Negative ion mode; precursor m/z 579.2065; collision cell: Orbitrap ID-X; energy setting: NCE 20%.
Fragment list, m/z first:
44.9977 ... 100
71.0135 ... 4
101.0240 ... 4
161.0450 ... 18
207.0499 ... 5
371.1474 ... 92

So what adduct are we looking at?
[M+HCOO]-
Mass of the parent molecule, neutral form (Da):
534.2101
Molecular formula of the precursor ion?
C28H35O13-
What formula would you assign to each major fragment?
371.1474 C21H23O6-, 161.0450 C6H9O5-, 101.0240 C4H5O3-, 71.0135 C3H3O2-, 44.9977 CHO2-
Q: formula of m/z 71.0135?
C3H3O2-
Neutral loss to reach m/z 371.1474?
C7H12O7
What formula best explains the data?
C27H34O11
RDBE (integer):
11
Identify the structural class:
Lignans, neolignans and related compounds > Lignan glycosides
From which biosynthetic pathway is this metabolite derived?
Shikimates and Phenylpropanoids > Lignans
Q: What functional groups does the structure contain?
alcohol; methoxy; glycoside; benzene ring
Inferred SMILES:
COc1ccc(C2OCC3C(c4ccc(OC5OC(CO)C(O)C(O)C5O)c(OC)c4)OCC23)cc1OC
Identified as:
Phillyrin
